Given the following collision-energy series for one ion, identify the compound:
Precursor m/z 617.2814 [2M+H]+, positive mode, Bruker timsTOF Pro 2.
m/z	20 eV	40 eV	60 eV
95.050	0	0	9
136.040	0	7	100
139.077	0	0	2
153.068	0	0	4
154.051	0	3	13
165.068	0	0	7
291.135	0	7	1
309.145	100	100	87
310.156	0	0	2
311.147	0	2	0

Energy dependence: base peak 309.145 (C15H21N2O5+) at low CE -> 136.040 (C7H6NO2+) at high CE.
Write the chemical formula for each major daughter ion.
309.145 C15H21N2O5+; 154.051 C7H8NO3+; 136.040 C7H6NO2+
What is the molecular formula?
C15H20N2O5
Identity:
3-[(1-methyl-6-oxo-1,6-dihydropyridin-3-yl)formamido]-2-(oxan-4-yl)propanoic acid
Please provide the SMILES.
Cn1cc(C(=O)NCC(C(=O)O)C2CCOCC2)ccc1=O
